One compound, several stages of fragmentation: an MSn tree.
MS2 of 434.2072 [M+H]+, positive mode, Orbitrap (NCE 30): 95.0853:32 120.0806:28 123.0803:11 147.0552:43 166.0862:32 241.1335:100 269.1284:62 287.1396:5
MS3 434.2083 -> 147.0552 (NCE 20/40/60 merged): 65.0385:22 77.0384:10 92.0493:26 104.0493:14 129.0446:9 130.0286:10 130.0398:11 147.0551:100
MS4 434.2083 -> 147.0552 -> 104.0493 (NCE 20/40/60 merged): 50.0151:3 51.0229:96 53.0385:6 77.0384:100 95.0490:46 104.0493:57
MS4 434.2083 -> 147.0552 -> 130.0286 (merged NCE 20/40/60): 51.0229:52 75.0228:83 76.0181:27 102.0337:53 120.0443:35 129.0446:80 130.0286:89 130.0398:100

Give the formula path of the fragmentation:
C25H28N3O4+ -(C17H21NO3)-> C8H7N2O+ -(CHNO)-> C7H6N+
C25H28N3O4+ -(C17H21NO3)-> C8H7N2O+ -(H3N)-> C8H4NO+
1. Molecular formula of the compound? C25H27N3O4
2. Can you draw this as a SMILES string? O=C(NC(Cc1ccccc1)C(=O)O)C1CCC(Cn2cnc3ccccc3c2=O)CC1
